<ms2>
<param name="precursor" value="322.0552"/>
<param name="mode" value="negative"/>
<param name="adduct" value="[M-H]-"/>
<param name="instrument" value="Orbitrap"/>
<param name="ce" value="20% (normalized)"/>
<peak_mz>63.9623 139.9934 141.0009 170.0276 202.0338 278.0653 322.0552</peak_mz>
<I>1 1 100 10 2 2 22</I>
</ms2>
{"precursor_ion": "C15H13FNO4S-", "formula": "C15H14FNO4S", "groups": "carboxylic acid; sulfonamide; benzene ring; aryl fluoride", "smiles": "CN(Cc1ccc(F)cc1)S(=O)(=O)c1ccc(C(=O)O)cc1"}
